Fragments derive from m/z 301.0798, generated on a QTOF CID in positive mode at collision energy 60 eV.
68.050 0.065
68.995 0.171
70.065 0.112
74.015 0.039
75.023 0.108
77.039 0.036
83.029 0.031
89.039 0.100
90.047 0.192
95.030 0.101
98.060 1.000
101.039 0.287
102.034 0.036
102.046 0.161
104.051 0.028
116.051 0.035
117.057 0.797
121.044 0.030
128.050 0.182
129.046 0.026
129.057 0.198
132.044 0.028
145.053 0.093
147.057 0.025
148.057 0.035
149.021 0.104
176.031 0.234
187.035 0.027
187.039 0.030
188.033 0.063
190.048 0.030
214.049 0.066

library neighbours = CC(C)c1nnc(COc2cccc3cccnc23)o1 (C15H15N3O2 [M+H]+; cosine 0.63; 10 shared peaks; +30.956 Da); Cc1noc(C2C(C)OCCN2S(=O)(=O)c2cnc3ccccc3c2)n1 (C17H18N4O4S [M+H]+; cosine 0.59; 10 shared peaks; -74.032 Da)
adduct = [M+H]+
formula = C13H11F3N2O3
fragments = 214.049 C12H8NO3+, 176.031 C7H5F3NO+, 98.060 C5H8NO+, 75.023 C6H3+, 74.015 C6H2+, 70.065 C4H8N+, 68.995 CF3+, 68.050 C4H6N+
groups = amide, benzene ring, trifluoromethyl
smiles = Cc1nc(C)c(C(=O)Nc2ccc(OC(F)(F)F)cc2)o1
